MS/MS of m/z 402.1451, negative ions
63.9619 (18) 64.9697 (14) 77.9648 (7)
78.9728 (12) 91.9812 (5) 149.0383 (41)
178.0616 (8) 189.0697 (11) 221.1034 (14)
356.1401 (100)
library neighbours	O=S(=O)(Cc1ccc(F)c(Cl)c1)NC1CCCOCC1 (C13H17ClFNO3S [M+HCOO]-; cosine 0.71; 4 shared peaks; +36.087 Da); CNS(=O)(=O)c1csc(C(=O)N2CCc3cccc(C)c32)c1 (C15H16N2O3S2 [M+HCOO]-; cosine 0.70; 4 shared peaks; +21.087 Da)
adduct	[M+HCOO]-
candidate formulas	C12H25F2N5OS2 (+0.1 ppm), C14H23N5O4S (-0.5 ppm), C15H29Cl2NO4 (-1.3 ppm), C15H16FN9O (+2.0 ppm), C13H21FN7O2P (-2.6 ppm); 34 CHNOPSFCl formulas within 5 ppm
formula	C14H23N5O4S
precursor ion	C15H24N5O6S-
fragments	356.1401 C14H22N5O4S-; 189.0697 C7H13N2O2S-; 178.0616 C8H8N3O2-; 91.9812 CH2NO2S-; 78.9728 HNO2S-; 77.9648 NO2S-; 64.9697 HO2S-; 63.9619 O2S-
groups	sulfonamide, pyrrolidine, pyrimidine
smiles	Cn1c(N2CCC(NS(=O)(=O)N3CCCC3)C2)cc(=O)n(C)c1=O
instrument	Orbitrap ID-X
collision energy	stepped or merged NCE 20/30/60
